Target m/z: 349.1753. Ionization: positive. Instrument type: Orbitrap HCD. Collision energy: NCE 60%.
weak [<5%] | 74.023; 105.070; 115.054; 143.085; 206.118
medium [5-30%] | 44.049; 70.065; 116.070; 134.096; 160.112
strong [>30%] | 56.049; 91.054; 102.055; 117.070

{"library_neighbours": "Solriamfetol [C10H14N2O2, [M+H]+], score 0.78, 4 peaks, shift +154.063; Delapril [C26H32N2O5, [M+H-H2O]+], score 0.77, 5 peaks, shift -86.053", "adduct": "[M+H]+", "formula": "C18H24N2O5", "fragments": "160.112 C11H14N+, 134.096 C9H12N+, 117.070 C9H9+, 102.055 C4H8NO2+, 91.054 C7H7+, 70.065 C4H8N+, 56.049 C3H6N+, 44.049 C2H6N+", "diagnostic_ions": "91.054 = benzyl/tropylium, 70.065 = pyrrolinium (proline/pyrrolidine immonium)", "class": "Carboxylic acids and derivatives / Amino acids, peptides, and analogues", "smiles": "CC(NC(CCc1ccccc1)C(=O)O)C(=O)N1CCCC1C(=O)O", "name": "Enalaprilat"}
